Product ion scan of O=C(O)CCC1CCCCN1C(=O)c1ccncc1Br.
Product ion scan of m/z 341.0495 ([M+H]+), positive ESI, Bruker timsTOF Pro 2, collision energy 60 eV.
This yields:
DOMINANT (above 30% of base peak): 79.0418 [C5H5N+] 157.9606 [C5H5BrN+]
INTERMEDIATE (5-30%): 78.0341 [C5H4N+] 95.0858 [C7H11+] 128.9339 138.0920 [C8H12NO+] 155.9450 [C5H3BrN+] 183.9408 [C6H3BrNO+]
